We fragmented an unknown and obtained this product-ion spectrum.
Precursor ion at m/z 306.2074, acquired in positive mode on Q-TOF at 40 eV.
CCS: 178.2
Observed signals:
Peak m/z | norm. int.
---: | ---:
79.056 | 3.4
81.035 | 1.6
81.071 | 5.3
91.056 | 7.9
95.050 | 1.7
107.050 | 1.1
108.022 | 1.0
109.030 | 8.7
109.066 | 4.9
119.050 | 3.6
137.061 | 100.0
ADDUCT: [M+H]+
FORMULA: C18H27NO3
SMILES: CCCc1occc1C(=O)N1CCC(OC2CCCC2)CC1
